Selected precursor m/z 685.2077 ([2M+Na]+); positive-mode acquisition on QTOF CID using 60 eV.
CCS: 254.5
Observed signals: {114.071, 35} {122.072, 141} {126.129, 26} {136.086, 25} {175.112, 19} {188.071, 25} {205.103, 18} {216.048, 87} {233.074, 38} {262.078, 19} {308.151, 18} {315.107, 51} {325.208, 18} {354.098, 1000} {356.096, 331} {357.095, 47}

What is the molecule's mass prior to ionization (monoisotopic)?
331.1088
Elemental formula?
C17H18ClN3O2
Present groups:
amide, benzene ring, pyridine, aryl chloride
Deduced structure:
CCCC(=O)Nc1cccc(NC(=O)c2ccc(Cl)cn2)c1C
